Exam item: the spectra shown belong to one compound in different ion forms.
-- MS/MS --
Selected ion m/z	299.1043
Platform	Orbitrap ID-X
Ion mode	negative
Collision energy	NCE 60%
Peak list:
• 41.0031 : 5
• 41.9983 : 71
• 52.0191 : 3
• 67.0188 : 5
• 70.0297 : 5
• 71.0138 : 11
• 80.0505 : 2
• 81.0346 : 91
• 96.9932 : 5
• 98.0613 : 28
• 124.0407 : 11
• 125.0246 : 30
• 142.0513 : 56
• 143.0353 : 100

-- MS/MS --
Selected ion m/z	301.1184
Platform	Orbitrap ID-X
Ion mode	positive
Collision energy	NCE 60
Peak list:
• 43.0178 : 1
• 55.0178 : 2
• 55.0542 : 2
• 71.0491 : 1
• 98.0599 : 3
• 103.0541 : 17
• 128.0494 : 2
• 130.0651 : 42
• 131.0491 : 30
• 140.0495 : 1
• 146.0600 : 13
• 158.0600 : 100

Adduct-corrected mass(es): 300.1116 from 299.1043 as [M-H]-; 300.1111 from 301.1184 as [M+H]+.
Which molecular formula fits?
C16H16N2O4
Interpreted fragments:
from the [M-H]- precursor, 142.0513 C6H8NO3-; 125.0246 C6H5O3-; 98.0613 C5H8NO-; 81.0346 C5H5O-; 41.9983 CNO-
Canonical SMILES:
O=C(O)C1CCC1C(=O)NCc1c[nH]c(=O)c2ccccc12
